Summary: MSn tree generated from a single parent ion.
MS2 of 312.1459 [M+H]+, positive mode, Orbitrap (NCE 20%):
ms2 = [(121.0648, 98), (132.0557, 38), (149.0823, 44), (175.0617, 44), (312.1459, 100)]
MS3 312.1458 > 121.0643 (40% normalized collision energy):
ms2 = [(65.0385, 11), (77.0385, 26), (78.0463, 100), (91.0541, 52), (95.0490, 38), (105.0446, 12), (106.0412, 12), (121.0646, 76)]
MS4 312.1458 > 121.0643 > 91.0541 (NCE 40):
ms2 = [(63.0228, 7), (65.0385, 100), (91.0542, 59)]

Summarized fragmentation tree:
C16H18N5O2+ -(C8H9N5O)-> C8H9O+ -(CH2O)-> C7H7+
What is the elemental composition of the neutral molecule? C16H17N5O2
What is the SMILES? COc1ccc(CNC(=O)NCc2nnc3ccccn23)cc1
Name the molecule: 1-(4-methoxybenzyl)-3-([1,2,4]triazolo[4,3-a]pyridin-3-ylmethyl)urea
